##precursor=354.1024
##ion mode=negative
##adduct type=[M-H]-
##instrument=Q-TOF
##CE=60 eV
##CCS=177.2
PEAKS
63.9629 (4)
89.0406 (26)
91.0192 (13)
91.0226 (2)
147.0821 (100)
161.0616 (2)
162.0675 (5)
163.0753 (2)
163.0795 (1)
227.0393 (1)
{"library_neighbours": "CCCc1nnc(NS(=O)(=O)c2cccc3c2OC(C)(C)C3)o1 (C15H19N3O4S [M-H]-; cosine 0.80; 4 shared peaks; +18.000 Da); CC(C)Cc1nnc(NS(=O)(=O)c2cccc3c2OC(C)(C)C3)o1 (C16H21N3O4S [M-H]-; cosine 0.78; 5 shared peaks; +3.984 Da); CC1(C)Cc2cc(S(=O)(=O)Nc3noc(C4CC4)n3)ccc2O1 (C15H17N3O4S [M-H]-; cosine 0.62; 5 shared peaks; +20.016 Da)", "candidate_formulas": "C16H19ClFN3O3 (-0.6 ppm), C16H21NO6S (+2.0 ppm), C15H24Cl2FNO3 (-5.8 ppm); 83 CHNOPSFCl formulas within 10 ppm", "formula": "C16H21NO6S", "fragments": "147.0821 C10H11O-, 91.0192 C6H3O-, 89.0406 C7H5-", "smiles": "CC1OCCN(S(=O)(=O)c2cccc3c2OC(C)(C)C3)C1C(=O)O", "name": "(2R,3S)-4-[(2,2-dimethyl-2,3-dihydro-1-benzofuran-7-yl)sulfonyl]-2-methylmorpholine-3-carboxylic acid"}
